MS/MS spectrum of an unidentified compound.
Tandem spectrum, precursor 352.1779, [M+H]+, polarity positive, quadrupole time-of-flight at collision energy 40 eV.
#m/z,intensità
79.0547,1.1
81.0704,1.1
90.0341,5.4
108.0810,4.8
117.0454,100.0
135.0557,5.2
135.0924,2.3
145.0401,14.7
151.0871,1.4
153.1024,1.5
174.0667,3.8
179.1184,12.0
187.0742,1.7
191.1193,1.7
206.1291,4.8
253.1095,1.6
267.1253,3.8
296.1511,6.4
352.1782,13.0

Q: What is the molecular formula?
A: C19H21N5O2
Q: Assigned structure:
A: N1(C(=O)c2ccc(C#N)c(C)n2)CC2CCCC2(c2nnc(CC)o2)C1
